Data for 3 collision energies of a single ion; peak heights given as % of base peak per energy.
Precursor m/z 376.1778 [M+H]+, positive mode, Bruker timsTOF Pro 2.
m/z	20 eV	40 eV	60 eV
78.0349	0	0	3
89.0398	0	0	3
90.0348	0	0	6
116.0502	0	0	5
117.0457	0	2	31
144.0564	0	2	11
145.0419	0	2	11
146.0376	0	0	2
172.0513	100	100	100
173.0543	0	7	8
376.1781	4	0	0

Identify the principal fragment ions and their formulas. 172.0513 C9H6N3O+; 145.0419 C8H5N2O+; 144.0564 C8H6N3+; 117.0457 C7H5N2+
State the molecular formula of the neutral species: C21H21N5O2
Tentative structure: CN(C(=O)c1cccnc1-n1cccn1)C1CCN(Cc2ccccc2)C1=O
